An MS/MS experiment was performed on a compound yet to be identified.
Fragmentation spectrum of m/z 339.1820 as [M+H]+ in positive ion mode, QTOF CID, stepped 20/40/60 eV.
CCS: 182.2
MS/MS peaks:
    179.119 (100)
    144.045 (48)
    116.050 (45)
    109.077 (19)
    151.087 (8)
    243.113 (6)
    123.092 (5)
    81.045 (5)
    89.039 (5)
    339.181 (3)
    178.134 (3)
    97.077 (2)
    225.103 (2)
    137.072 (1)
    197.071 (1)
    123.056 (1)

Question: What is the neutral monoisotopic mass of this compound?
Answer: 338.1743
Question: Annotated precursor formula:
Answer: C19H23N4O2+
Question: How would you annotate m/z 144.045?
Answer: C9H6NO+
Question: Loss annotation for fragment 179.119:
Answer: C9H8N2O
Question: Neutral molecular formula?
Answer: C19H22N4O2
Question: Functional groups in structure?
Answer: amide, benzene ring, indole, pyrazole
Question: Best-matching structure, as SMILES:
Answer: C1(NC(=O)c2cccc3cc[nH]c23)CCCOC1c1cnn(CC)c1
Question: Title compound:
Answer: N-[(2R,3S)-2-(1-ethyl-1H-pyrazol-4-yl)oxan-3-yl]-1H-indole-7-carboxamide
